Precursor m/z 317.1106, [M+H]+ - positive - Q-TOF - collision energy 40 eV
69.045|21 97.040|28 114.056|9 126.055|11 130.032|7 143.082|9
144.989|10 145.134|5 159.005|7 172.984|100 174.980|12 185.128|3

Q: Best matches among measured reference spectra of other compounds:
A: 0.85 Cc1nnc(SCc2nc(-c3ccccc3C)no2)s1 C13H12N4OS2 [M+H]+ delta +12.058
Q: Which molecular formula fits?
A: C12H20N4O2S2
Q: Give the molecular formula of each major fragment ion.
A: 172.984 C5H5N2OS2+, 97.040 C4H5N2O+, 69.045 C3H5N2+
Q: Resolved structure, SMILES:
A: CCN(CC(=O)NC(C)C)C(=O)CSc1nnc(C)s1
